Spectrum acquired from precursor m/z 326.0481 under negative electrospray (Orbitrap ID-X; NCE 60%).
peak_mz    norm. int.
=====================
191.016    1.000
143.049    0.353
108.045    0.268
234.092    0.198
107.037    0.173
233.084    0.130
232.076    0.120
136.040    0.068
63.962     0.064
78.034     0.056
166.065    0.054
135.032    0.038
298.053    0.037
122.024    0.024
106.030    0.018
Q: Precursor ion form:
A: [M-H]-
Q: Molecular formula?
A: C17H13NO4S
Q: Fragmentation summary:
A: 191.016 C10H7O2S-, 136.040 C7H6NO2-, 108.045 C6H6NO-, 107.037 C6H5NO-, 63.962 O2S-
Q: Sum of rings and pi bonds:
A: 12
Q: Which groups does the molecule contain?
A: aniline nitrogen; sulfonamide; benzene ring
Q: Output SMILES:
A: c1cccc2cc(S(=O)(=O)Nc3ccc4c(c3)OCO4)ccc12
